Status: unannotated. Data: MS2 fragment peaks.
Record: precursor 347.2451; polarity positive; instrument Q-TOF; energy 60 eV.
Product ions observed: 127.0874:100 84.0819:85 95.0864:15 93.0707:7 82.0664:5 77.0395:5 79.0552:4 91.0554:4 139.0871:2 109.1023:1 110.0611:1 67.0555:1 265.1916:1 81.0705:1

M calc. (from [M+H]+): 347.2451 - 1.0073 = 346.2378 Da
16 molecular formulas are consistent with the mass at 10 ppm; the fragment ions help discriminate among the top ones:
C16H31FN4O3 -0.6 ppm, 99%
C19H30N4O2 +2.7 ppm, 100%
C12H27FN10O +7.2 ppm, 100%
Result: C19H30N4O2 (+2.7 ppm, RDBE 7). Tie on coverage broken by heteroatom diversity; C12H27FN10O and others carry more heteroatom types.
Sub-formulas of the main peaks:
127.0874 C6H11N2O+, loss of C13H20N2O
95.0864 C7H11+, loss of C12H20N4O2
93.0707 C7H9+, loss of C12H22N4O2
84.0819 C5H10N+, loss of C14H21N3O2
82.0664 C5H8N+, loss of C14H23N3O2
79.0552 C6H7+, loss of C13H24N4O2
77.0395 C6H5+, loss of C13H26N4O2
Proposed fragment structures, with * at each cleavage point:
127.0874 *CC1CCCN1C(=O)N*
84.0819 *CC1CCCN1*
82.0664 *CC1CCCN1*
Pretty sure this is N1(C(=O)NC2CCCC23CCOCC3)CCCC1Cn1ccnc1C - formula checks out as C19H30N4O2.
